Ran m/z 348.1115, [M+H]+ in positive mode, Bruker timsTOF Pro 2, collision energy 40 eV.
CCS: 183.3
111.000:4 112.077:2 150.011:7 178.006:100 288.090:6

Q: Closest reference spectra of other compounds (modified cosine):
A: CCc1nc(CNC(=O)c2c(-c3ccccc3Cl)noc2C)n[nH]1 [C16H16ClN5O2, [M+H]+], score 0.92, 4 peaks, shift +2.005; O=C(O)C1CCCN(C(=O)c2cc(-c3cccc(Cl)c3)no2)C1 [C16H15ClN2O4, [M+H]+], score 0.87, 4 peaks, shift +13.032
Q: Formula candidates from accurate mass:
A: C12H21ClF3N3OS (-1.1 ppm), C17H18ClN3O3 (+1.6 ppm), C12H20F3NO5S (+8.1 ppm), C10H23ClN3O6P (+8.4 ppm); 84 CHNOPSFCl formulas within 10 ppm
Q: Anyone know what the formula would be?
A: C17H18ClN3O3
Q: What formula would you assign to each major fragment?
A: 288.090 C15H15ClN3O+; 178.006 C9H5ClNO+; 150.011 C8H5ClN+
Q: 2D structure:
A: Cc1onc(-c2cccc(Cl)c2)c1C(=O)NCC1CCCC(=O)N1
